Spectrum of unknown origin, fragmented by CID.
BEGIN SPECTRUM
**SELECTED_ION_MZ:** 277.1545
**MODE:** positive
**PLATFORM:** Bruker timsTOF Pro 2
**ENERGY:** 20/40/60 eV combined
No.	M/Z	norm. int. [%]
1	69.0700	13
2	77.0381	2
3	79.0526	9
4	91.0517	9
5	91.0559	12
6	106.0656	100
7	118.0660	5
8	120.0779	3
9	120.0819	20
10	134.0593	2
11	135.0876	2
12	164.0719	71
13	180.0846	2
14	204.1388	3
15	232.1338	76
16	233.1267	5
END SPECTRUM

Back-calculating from [M+H]+, 277.1545 - 1.0073 yields a neutral mass of 276.1472 Da.
Considering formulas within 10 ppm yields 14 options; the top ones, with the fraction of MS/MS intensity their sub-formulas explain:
C15H20N2O3 -0.6 ppm, 96%
C8H20N8OS -3.1 ppm, 89%
C9H21N6O2P +3.1 ppm, 74%
C8H17FN8O2 +5.0 ppm, 97%
C11H16N8O +9.1 ppm, 72%
Parsimony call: C15H20N2O3 (-0.6 ppm, RDBE 7) beats C8H17FN8O2, which covers the fragments equally but needs more heteroatom kinds.
Going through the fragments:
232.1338 C14H18NO2+, loss of formamide (or NH3 + CO) (CH3NO)
164.0719 C9H10NO2+, loss of C6H11NO
120.0819 C8H10N+, loss of C7H11NO3
118.0660 C8H8N+, loss of C7H13NO3
106.0656 C7H8N+, loss of C8H13NO3
91.0559 C7H7+, loss of C8H14N2O3; benzyl/tropylium
79.0526 C6H7+, loss of C9H14N2O3
69.0700 C5H9+, loss of C10H12N2O3
Name: 2-[2-(cyclopentyloxy)acetamido]-2-phenylacetamide; Formula: C15H20N2O3; SMILES: NC(=O)C(NC(=O)COC1CCCC1)c1ccccc1
